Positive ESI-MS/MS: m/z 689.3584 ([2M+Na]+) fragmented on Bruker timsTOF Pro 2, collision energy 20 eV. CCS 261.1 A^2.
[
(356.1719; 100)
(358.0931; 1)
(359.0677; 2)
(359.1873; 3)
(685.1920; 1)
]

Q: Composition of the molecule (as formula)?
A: C21H23N3O
Q: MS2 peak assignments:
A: 356.1719 C21H23N3NaO+
Q: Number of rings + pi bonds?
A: 12
